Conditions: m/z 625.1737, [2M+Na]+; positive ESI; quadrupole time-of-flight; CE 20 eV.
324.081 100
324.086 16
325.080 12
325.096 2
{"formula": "C14H14F3NO3"}
